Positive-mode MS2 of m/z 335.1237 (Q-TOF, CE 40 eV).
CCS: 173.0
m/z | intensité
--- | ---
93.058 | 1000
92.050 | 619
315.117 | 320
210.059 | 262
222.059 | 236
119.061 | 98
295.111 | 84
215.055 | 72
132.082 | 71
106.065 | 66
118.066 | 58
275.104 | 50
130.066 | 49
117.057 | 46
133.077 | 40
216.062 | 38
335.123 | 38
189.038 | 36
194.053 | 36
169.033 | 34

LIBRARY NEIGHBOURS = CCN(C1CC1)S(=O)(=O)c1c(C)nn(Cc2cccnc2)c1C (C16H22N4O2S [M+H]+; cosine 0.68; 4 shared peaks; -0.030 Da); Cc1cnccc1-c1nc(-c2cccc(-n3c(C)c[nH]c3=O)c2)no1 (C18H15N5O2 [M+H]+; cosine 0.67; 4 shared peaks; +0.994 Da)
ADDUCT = [M+H]+
FORMULA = C15H13F3N6
FRAGMENTS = 315.117 C15H13F2N6+; 210.059 C8H6F2N5+; 92.050 C6H6N+
SMILES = C1(N(Cc2cccnc2)c2ccc3nnc(C(F)(F)F)n3n2)CC1
NAME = N-cyclopropyl-N-[(pyridin-3-yl)methyl]-3-(trifluoromethyl)-[1,2,4]triazolo[4,3-b]pyridazin-6-amine
